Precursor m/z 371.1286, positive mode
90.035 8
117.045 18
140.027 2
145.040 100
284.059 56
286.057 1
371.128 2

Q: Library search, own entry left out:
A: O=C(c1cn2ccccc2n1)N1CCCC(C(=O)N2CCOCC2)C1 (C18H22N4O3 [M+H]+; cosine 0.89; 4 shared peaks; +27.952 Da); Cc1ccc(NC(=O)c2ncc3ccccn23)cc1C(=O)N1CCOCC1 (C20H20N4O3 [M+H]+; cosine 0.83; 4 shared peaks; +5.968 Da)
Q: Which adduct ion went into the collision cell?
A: [M+H]+
Q: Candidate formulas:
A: C11H24Cl2N8S (-2.3 ppm), C19H19ClN4O2 (+4.5 ppm), C14H20Cl2N8 (+6.8 ppm); 120 CHNOPSFCl formulas within 10 ppm
Q: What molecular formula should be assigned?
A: C19H19ClN4O2
Q: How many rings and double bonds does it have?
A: 12
Q: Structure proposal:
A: C1COCCN1Cc1ccc(NC(=O)c2cccc3cn[nH]c23)cc1Cl
Q: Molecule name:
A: N-{3-chloro-4-[(morpholin-4-yl)methyl]phenyl}-1H-indazole-7-carboxamide
Q: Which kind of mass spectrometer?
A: Bruker timsTOF Pro 2
Q: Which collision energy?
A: 20/40/60 eV combined
